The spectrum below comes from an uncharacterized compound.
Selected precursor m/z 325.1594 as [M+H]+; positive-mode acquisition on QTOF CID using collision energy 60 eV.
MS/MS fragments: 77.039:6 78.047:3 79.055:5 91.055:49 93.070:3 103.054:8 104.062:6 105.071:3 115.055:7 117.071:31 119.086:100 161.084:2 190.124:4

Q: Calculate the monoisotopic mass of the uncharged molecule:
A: 324.1508
Q: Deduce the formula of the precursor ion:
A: C16H25N2O3S+
Q: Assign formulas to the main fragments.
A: 119.086 C9H11+; 117.071 C9H9+; 115.055 C9H7+; 104.062 C8H8+; 103.054 C8H7+; 91.055 C7H7+; 79.055 C6H7+; 77.039 C6H5+
Q: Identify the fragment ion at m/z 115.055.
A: C9H7+
Q: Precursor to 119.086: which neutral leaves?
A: C7H14N2O3S
Q: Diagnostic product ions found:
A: 91.055 = benzyl/tropylium; 77.039 = phenyl
Q: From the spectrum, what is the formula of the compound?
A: C16H24N2O3S
Q: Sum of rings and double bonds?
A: 6
Q: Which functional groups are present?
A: amide, tertiary amine, benzene ring
Q: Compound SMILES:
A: CCc1ccccc1CC(=O)NCCN1CCS(=O)(=O)CC1
